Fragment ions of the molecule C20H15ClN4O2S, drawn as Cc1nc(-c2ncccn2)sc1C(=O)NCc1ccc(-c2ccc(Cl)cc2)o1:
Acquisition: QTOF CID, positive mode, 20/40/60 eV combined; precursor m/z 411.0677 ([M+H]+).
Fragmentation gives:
strong (>30%): 411.069 191.026 178.044 128.062
medium (5-30%): 233.049 221.049 204.023 176.028 138.995 127.054
weak (<5%): 368.062 190.044 163.031 106.040 70.995
